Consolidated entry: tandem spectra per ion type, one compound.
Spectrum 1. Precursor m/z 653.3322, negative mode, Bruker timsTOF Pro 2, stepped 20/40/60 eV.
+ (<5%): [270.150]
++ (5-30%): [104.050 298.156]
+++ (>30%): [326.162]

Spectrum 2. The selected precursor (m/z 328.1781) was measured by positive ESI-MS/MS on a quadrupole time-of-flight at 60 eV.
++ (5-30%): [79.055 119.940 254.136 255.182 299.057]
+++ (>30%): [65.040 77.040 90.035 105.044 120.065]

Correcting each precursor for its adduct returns 327.1697 from 653.3322 as [2M-H]-; 327.1708 from 328.1781 as [M+H]+.
Based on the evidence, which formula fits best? C17H21N5O2
Annotate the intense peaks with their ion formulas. from the [M+H]+ precursor, 90.035 C6H4N+; 79.055 C6H7+; 77.040 C6H5+; 65.040 C5H5+
Inferred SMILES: O=C(CC1CCC2(CCC2)CO1)Nc1cccc(-c2nnn[nH]2)c1
What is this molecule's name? 2-{6-oxaspiro[3.5]nonan-7-yl}-N-[3-(1H-1,2,3,4-tetrazol-5-yl)phenyl]acetamide
